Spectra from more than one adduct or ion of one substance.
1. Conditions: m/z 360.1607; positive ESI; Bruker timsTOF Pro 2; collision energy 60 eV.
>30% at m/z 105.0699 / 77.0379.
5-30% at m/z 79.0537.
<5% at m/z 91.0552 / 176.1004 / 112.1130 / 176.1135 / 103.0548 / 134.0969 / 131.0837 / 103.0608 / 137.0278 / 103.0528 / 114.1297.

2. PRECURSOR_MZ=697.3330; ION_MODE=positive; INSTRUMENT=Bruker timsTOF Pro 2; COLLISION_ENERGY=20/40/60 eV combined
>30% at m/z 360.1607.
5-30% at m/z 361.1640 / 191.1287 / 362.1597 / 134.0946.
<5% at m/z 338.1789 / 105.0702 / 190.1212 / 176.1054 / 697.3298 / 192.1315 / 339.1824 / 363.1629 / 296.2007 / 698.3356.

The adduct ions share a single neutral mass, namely 337.1715 from 360.1607 as [M+Na]+, 337.1719 from 697.3330 as [2M+Na]+.
{"formula": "C18H27NO3S", "fragments": "from the [M+Na]+ precursor, 105.0699 C8H9+; 79.0537 C6H7+; 77.0379 C6H5+", "smiles": "Cc1ccccc1CS(=O)(=O)C(C)C(=O)N1CC(C)CC(C)C1"}
